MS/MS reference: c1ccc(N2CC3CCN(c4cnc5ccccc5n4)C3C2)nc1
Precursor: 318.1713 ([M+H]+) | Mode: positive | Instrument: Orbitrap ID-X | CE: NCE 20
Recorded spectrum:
**s (30-100%)** 318.1709 [C19H20N5+]
**m (5-30%)** 173.1072 [C11H13N2+]; 224.1181 [C14H14N3+]
